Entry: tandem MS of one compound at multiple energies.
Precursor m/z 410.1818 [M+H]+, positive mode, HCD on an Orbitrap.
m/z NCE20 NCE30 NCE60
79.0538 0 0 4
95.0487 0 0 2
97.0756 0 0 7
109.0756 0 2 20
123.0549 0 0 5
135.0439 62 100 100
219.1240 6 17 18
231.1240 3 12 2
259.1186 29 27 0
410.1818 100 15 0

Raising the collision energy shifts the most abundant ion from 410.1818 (C21H24N5O4+) to 135.0439 (C8H7O2+).
Q: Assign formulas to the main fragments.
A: 259.1186 C13H15N4O2+; 231.1240 C12H15N4O+; 219.1240 C11H15N4O+; 135.0439 C8H7O2+; 109.0756 C6H9N2+
Q: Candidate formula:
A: C21H23N5O4
Q: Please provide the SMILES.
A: O1COc2ccc(CNC(=O)Cn3c(-n4nc(C)cc4C)nc(C)c(C)c3=O)cc21
